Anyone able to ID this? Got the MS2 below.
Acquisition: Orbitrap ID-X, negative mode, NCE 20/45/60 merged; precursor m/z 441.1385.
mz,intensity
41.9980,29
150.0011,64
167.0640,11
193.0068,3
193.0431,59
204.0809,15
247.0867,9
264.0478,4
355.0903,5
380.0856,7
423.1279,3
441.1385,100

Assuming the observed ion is [M-H]-, M is 441.1385 + 1.0073 = 442.1458 Da.
How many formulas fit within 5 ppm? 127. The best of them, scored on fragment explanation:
C15H25F6N2O4P +0.4 ppm, 98%
C15H20F2N10O2S -0.4 ppm, 100%
C13H22F3N8O4P +0.9 ppm, 100%
C25H22N4O2S -1.3 ppm, 100%
C16H24FN8O2PS -1.5 ppm, 100%
Result: C25H22N4O2S (-1.3 ppm, RDBE 17). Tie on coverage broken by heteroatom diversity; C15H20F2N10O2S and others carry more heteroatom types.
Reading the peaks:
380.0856 C23H14N3OS-, loss of C2H7NO
355.0903 C22H15N2OS-, loss of C3H6N2O
247.0867 C16H11N2O-, loss of C9H10N2OS
193.0431 C9H9N2OS-, loss of C16H12N2O
167.0640 C8H11N2S-, loss of C17H10N2O2
150.0011 C7H4NOS-, loss of C18H17N3O
41.9980 CNO-, loss of C24H21N3OS; cyanate
Putative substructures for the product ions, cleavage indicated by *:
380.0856 *c1c(NC(=O)c2cc(-c3ccccc3)nc3ccccc23)sc2c1CCN(*)C2
247.0867 *NC(=O)c1cc(-c2ccccc2)nc2ccccc12
193.0431 *c1sc2c(c1C(N)=O)CCN(C)C2
167.0640 *Nc1sc2c(c1*)CCN(C)C2
The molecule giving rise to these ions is CN1CCc2c(sc(NC(=O)c3cc(-c4ccccc4)nc4ccccc34)c2C(N)=O)C1 (C25H22N4O2S).
